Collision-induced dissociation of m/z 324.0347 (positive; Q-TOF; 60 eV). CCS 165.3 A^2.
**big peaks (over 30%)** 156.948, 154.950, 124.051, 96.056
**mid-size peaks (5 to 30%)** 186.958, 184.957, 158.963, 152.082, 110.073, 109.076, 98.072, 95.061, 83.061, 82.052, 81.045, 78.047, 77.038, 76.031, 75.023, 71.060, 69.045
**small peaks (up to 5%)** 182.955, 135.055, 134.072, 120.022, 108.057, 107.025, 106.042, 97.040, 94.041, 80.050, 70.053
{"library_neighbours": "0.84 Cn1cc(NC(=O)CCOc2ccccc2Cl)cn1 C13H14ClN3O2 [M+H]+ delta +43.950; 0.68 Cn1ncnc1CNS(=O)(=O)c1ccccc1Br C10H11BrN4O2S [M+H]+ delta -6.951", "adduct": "[M+H]+", "neutral_mass": "323.0269", "formula": "C13H14BrN3O2", "precursor_ion": "C13H15BrN3O2+", "diagnostic_ions": "77.038 = phenyl", "rdbe": "8", "groups": "amide, benzene ring, pyrazole, aryl bromide", "smiles": "Cn1cc(NC(=O)CCOc2ccc(Br)cc2)cn1"}
